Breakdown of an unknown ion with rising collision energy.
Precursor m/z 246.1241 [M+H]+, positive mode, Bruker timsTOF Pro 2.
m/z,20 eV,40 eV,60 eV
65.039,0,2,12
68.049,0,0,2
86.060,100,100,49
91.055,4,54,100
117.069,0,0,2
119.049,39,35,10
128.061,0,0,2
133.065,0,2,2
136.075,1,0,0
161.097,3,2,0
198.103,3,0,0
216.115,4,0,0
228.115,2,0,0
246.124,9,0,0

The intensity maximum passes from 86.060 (C4H8NO+) at low energy to 91.055 (C7H7+) at high energy.
{"fragments": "91.055 C7H7+, 86.060 C4H8NO+", "formula": "C13H15N3O2", "smiles": "Cc1cccc(-c2nc(C3COCCN3)no2)c1"}
